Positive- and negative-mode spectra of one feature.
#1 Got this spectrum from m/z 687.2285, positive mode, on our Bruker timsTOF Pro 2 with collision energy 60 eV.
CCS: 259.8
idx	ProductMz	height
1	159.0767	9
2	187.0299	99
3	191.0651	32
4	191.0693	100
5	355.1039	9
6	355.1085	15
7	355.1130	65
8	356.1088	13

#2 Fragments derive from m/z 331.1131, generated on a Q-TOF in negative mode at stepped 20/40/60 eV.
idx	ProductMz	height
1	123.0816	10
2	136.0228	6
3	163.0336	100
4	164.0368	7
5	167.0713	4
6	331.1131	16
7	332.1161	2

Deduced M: 332.1196 from 687.2285 as [2M+Na]+; 332.1204 from 331.1131 as [M-H]-.
1. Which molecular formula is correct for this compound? C17H20N2O3S
2. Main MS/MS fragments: from the [2M+Na]+ precursor, 355.1085 C17H20N2NaO3S+; 187.0299 C8H8N2NaS+
3. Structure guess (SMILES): Cc1ccc2nc(NC(=O)CC3(CC(=O)O)CCCC3)sc2c1
